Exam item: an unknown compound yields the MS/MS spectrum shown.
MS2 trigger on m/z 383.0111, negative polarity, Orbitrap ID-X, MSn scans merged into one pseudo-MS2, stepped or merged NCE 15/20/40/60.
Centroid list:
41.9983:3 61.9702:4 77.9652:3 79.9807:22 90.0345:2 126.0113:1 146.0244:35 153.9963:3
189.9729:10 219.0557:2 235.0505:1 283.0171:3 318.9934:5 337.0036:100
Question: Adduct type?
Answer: [M+HCOO]-
Question: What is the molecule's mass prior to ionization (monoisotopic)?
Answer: 338.0128
Question: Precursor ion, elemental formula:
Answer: C15H12ClN2O6S-
Question: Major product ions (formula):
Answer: 189.9729 C6H5ClNO2S-; 146.0244 C8H4NO2-; 79.9807 H2NO2S-
Question: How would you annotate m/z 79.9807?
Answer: H2NO2S-
Question: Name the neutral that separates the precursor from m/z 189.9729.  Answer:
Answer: C9H7NO4
Question: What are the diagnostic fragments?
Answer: 41.9983 = cyanate
Question: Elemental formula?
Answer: C14H11ClN2O4S
Question: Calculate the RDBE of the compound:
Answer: 10
Question: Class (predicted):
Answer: Organoheterocyclic compounds > Isoindoles and derivatives > Isoindolines
Question: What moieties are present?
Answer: lactam; alcohol; sulfonamide; benzene ring; aryl chloride
Question: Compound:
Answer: chlorthalidone
Question: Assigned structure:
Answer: c1ccc2c(c1)C(O)(c1ccc(Cl)c(S(N)(=O)=O)c1)NC2=O
